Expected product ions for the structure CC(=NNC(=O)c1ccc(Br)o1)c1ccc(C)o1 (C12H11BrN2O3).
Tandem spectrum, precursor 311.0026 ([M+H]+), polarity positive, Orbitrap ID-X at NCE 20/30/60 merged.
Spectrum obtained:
large (>30%): 53.038, 122.060, 172.923, 311.003
medium (5-30%): 42.034, 165.066, 228.961
small (<5%): 95.049, 116.933, 159.939
